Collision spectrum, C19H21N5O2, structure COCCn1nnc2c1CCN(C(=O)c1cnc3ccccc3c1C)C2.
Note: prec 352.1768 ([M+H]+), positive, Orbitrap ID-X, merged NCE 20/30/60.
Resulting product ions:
59.0489 = 6 <C3H7O+>, 115.0540 = 50, 138.0913 = 6, 142.0650 = 62 <C10H8N+>, 143.0728 = 6 <C10H9N+>, 144.0807 = 11 <C10H10N+>, 155.1177 = 11, 170.0600 = 100 <C11H8NO+>, 172.0757 = 31 <C11H10NO+>, 181.1085 = 6 <C8H13N4O+>, 183.1241 = 38 <C8H15N4O+>, 352.1767 = 50 <C19H22N5O2+>
